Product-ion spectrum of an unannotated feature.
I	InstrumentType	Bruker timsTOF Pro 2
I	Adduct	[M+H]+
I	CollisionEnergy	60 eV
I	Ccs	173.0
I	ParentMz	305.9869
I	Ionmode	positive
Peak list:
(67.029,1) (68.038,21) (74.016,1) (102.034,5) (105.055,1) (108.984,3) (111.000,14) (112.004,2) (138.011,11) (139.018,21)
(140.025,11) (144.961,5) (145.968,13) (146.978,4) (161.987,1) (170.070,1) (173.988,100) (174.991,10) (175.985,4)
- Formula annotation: C10H9Cl2N3O2S
- Any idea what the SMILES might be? CN(c1cc(Cl)cc(Cl)c1)S(=O)(=O)c1cn[nH]c1
